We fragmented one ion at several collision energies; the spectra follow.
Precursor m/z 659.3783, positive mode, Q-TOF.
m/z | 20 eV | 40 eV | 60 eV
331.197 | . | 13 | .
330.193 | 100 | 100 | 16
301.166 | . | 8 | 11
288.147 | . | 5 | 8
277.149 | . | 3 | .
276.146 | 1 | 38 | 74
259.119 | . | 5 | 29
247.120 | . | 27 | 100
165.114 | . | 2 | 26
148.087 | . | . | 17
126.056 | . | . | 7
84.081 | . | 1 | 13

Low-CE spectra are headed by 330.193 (C17H24N5O2+); high-CE spectra are headed by 247.120 (C12H15N4O2+).
ADDUCT	[2M+H]+
FRAGMENTS	330.193 C17H24N5O2+, 301.166 C16H21N4O2+, 276.146 C13H18N5O2+, 259.119 C13H15N4O2+, 247.120 C12H15N4O2+, 165.114 C8H13N4+, 148.087 C8H10N3+, 84.081 C5H10N+
FORMULA	C17H23N5O2
SMILES	O=C1CC(C(=O)N2CCN(c3ncccn3)CC2)CN1CC1CC1
